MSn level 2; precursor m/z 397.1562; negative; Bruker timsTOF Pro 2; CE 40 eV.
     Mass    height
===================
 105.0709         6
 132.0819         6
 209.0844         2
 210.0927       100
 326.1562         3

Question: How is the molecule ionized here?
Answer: [M-H]-
Question: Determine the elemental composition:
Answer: C25H22N2O3
Question: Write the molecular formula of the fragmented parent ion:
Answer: C25H21N2O3-
Question: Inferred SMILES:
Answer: O=C(NCC1Cc2ccccc21)C(=O)Nc1cccc(-c2ccc3c(c2)CCO3)c1
